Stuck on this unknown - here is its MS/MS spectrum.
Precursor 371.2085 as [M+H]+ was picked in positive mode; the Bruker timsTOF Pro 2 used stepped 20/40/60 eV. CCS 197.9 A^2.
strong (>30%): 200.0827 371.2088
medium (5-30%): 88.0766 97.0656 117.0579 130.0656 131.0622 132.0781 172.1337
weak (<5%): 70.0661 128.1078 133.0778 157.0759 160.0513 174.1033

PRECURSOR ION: C20H27N4O3+
FRAGMENTS: 200.0827 C11H10N3O+; 172.1337 C9H18NO2+; 131.0622 C8H7N2+; 130.0656 C9H8N+; 117.0579 C8H7N+
FORMULA: C20H26N4O3
RDBE: 10
GROUPS: urea; benzene ring; morpholine; pyrazole
SMILES: c1ccccc1-n1nc(NC(=O)N2CC(C)OC3(CCOC3C)C2)cc1C
